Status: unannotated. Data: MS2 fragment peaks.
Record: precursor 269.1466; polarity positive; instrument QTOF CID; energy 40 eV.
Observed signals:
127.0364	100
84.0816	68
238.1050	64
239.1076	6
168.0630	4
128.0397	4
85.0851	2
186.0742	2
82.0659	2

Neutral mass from [M+H]+: 269.1466 - 1.0073 = 268.1393 Da.
Mass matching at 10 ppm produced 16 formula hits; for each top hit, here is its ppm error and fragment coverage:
C9H24N4OS2 +0.6 ppm, 94%
C9H16N8O2 -1.1 ppm, 95%
C14H18F2N2O +2.3 ppm, 97%
C8H20N4O6 +3.9 ppm, 94%
C10H25N2O2PS +7.0 ppm, 97%
C14H18F2N2O and C10H25N2O2PS tie on the fragments. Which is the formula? C14H18F2N2O (+2.3 ppm, RDBE 6).
Interpretation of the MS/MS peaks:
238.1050 C13H14F2NO+, loss of methylamine (CH5N)
168.0630 C9H8F2N+, loss of C5H11NO
127.0364 C7H5F2+, loss of C7H14N2O
84.0816 C5H10N+, loss of C9H9F2NO
Candidate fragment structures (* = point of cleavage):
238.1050 *CC1CCCN1C(=O)Cc1cc(F)ccc1F
127.0364 *Cc1cc(F)ccc1F
Pretty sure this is CNCC1CCCN1C(=O)Cc1cc(F)ccc1F - formula checks out as C14H18F2N2O.
